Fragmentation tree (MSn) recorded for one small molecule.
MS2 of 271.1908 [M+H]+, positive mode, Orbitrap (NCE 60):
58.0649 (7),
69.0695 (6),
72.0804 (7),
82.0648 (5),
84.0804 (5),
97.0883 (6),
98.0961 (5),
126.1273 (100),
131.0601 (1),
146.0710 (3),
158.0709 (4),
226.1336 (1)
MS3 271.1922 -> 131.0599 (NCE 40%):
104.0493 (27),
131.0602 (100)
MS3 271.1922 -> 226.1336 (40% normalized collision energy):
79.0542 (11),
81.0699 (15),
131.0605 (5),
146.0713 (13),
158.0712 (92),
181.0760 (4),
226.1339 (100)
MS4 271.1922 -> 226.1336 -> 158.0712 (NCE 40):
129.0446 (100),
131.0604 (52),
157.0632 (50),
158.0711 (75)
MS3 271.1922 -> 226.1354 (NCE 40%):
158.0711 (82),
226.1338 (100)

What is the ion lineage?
C16H23N4+ -(C8H16N2)-> C8H7N2+
C16H23N4+ -(C2H7N)-> C14H16N3+ -(C5H8)-> C9H8N3+
Question: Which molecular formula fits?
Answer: C16H22N4
Question: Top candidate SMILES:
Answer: CCN1CCC(CNc2ncnc3ccccc23)CC1
